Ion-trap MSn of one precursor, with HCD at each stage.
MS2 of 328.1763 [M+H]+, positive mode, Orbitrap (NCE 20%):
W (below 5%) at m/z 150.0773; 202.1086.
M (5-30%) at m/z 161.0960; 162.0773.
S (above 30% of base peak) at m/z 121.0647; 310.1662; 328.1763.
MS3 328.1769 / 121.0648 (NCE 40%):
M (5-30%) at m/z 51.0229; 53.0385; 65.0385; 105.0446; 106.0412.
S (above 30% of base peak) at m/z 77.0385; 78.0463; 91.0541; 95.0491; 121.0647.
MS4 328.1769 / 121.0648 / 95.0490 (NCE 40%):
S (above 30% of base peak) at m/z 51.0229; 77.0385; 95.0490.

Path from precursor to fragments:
C17H22N5O2+, minus C9H13N5O gives C8H9O+, minus C2H2 gives C6H7O+
{"formula": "C17H21N5O2", "smiles": "COc1ccc(CC(C)(O)CNc2ncnc3c2ncn3C)cc1"}
